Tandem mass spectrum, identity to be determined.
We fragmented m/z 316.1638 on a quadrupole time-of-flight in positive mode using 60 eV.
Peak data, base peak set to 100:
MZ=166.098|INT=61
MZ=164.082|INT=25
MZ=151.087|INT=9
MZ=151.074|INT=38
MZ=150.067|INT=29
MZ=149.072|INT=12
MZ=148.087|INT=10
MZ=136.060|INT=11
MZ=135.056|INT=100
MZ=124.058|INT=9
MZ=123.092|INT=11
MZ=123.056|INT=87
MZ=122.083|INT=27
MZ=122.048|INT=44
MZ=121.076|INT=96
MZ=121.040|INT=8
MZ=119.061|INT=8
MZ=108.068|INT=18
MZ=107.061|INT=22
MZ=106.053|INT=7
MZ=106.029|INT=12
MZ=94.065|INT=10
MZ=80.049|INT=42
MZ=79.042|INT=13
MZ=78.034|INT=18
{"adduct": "[M+H]+", "formula": "C15H20F3N3O", "smiles": "CN(C)c1ccc(C(=O)NC2CCCCC2C(F)(F)F)cn1"}
